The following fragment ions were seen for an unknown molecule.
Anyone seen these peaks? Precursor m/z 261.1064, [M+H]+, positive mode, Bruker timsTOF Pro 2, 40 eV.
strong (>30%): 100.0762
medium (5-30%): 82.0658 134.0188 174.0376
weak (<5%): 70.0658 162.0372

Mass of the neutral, [M+H]+ basis: 261.1064 - 1.0073 = 260.0991 Da
Got 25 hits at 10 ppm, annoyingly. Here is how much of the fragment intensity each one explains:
C11H17FN2O2S -1.4 ppm, 95%
C9H11F3N6 -2.3 ppm, 77%
C14H16N2OS +3.0 ppm, 100%
C11H14F2N2O3 +7.2 ppm, 100%
C7H13FN8S +9.0 ppm, 100%
Tie-break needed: C14H16N2OS = C11H14F2N2O3 on fragment coverage. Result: C14H16N2OS (+3.0 ppm, RDBE 8).
Main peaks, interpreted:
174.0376 C10H8NS+, loss of C4H9NO
100.0762 C5H10NO+, loss of C9H7NS
82.0658 C5H8N+, loss of C9H9NOS
Putative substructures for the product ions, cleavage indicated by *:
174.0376 *Cc1nc(-c2ccccc2)cs1
100.0762 *CN1CCC(O)C1
82.0658 *CN1CCC(*)C1
What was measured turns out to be OC1CCN(Cc2nc(-c3ccccc3)cs2)C1, i.e. C14H16N2OS.
